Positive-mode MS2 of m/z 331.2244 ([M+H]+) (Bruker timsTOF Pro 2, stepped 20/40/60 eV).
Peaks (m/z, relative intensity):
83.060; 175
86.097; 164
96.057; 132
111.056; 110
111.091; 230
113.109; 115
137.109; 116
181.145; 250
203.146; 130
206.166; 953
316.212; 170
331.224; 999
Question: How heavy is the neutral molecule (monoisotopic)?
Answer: 330.2168
Question: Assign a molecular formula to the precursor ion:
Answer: C17H27N6O+
Question: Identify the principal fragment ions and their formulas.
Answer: 206.166 C12H20N3+, 111.056 C5H7N2O+, 96.057 C4H6N3+
Question: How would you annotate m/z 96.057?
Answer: C4H6N3+
Question: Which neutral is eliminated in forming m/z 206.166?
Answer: C5H7N3O
Question: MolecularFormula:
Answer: C17H26N6O
Question: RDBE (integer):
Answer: 8
Question: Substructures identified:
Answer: alcohol, aniline nitrogen, pyrimidine
Question: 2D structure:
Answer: N1(c2cc(C(C)C)nc(C(C)C)n2)CCn2c(CCO)nnc2C1
